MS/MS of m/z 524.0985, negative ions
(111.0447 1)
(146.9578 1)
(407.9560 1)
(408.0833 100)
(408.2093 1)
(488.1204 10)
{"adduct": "[M+Cl]-", "formula": "C25H23N5O2S2", "fragments": "488.1204 C25H22N5O2S2-", "groups": "aniline nitrogen, nitrile, sulfonamide, benzene ring, thiophene, imidazole", "smiles": "c1c(C#N)ccc2c1CN(S(=O)(=O)c1cccs1)C(Cc1ccccc1)CN2Cc1cnc[nH]1", "instrument": "Orbitrap ID-X", "collision_energy": "NCE 20%"}
